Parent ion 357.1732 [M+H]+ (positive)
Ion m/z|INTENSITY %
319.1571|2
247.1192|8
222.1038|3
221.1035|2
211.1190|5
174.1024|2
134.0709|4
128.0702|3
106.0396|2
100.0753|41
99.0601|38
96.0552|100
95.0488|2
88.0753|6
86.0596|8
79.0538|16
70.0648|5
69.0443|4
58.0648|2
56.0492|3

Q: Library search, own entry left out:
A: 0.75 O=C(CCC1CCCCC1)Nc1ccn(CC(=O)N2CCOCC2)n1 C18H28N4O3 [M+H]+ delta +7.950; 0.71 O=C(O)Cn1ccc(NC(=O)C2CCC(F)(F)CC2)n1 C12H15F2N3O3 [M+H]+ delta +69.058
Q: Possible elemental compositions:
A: C16H22F2N4O3 (-0.2 ppm), C21H25ClN2O (+1.1 ppm), C9H22F2N10OS (-2.1 ppm), C13H29ClN4O3S (+2.9 ppm), C19H29FOS2 (+4.3 ppm); 32 CHNOPSFCl formulas within 5 ppm
Q: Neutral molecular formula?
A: C16H22F2N4O3
Q: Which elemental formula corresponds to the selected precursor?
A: C16H23F2N4O3+
Q: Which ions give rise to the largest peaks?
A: 247.1192 C12H15N4O2+, 100.0753 C5H10NO+, 99.0601 C6H8F+, 96.0552 C4H6N3+, 88.0753 C4H10NO+, 86.0596 C4H8NO+, 79.0538 C6H7+, 70.0648 C4H8N+
Q: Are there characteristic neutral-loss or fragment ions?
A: 100.0753 = methylene-morpholinium
Q: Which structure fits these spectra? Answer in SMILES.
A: O=C(Nc1ccn(CC(=O)N2CCOCC2)n1)C1CCC(F)(F)CC1
Q: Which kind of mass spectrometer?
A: Orbitrap ID-X
Q: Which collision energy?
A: 60% (normalized)
